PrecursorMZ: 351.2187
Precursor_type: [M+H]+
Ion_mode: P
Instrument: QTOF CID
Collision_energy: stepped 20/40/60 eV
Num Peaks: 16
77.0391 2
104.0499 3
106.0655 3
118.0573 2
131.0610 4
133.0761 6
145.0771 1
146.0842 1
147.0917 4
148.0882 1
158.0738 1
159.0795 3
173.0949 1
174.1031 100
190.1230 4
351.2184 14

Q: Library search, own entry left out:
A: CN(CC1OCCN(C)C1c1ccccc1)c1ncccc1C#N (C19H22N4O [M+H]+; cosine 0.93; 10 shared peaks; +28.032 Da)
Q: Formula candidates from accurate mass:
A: C21H26N4O (+2.2 ppm), C17H31FO6 (+2.7 ppm), C14H23FN10 (+6.6 ppm); 27 CHNOPSFCl formulas within 10 ppm
Q: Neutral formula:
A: C21H26N4O
Q: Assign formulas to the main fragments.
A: 190.1230 C12H16NO+, 174.1031 C10H12N3+, 147.0917 C9H11N2+, 133.0761 C8H9N2+, 131.0610 C8H7N2+
Q: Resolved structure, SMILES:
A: Cc1cc(C)c(C#N)c(N(C)CC2OCCN(C)C2c2ccccc2)n1
